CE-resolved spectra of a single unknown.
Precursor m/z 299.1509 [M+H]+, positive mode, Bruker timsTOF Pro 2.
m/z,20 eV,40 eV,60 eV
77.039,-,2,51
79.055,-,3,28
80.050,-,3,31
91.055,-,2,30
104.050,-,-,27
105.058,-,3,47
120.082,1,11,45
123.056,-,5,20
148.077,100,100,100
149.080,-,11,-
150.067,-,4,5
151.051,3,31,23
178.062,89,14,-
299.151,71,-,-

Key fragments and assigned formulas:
178.062 C8H8N3O2+; 148.077 C9H10NO+; 123.056 C6H7N2O+; 120.082 C8H10N+; 105.058 C7H7N+; 104.050 C7H6N+; 91.055 C7H7+; 79.055 C6H7+
Top-ranked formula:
C16H18N4O2
Can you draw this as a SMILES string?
C1Cc2nc[nH]c(=O)c2CN1C(=O)c1ccc(N(C)C)cc1
